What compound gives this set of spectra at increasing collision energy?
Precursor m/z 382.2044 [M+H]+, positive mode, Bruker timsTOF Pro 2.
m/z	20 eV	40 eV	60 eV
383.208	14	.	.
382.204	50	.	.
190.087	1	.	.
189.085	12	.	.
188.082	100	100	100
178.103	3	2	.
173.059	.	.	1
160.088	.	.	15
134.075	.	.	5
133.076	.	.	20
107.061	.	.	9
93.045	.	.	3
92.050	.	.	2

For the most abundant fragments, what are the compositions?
188.082 C10H10N3O+
Formula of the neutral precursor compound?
C21H24FN5O
Structure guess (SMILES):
c1(F)cccc(N2CCC(NC(=O)c3c(C)nn4c(C)cc(C)nc34)CC2)c1
State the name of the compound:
N-[1-(3-fluorophenyl)piperidin-4-yl]-2,5,7-trimethylpyrazolo[1,5-a]pyrimidine-3-carboxamide
